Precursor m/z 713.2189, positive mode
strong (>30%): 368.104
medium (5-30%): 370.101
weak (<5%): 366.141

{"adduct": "[2M+Na]+", "formula": "C16H21ClFNO4", "rdbe": "6", "instrument": "Bruker timsTOF Pro 2", "collision_energy": "40 eV", "ccs": "266.6"}
